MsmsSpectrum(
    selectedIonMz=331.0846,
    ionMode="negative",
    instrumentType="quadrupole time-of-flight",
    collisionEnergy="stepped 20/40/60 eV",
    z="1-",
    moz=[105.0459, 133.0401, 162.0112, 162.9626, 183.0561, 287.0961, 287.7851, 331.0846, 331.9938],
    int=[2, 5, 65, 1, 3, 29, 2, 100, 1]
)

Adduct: [M-H]-
Neutral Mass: 332.0928
Formula: C17H17ClN2O3
Fragments: 287.0961 C16H16ClN2O-, 162.0112 C9H5ClN-
Smiles: CC1CC(C(=O)O)CN(C(=O)c2ccc(Cl)c3cccnc23)C1
Name: 1-(5-chloroquinoline-8-carbonyl)-5-methylpiperidine-3-carboxylic acid
